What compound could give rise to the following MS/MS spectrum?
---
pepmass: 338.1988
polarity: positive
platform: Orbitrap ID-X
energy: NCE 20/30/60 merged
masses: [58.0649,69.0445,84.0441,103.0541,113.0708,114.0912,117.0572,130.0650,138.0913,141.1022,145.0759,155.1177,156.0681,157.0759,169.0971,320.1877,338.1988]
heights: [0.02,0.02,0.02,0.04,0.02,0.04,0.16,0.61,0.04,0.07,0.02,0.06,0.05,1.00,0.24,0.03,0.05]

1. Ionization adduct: [M+H]+
2. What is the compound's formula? C19H23N5O
3. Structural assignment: OC1CC(Cn2cccn2)CC1NCc1ccnn1-c1ccccc1
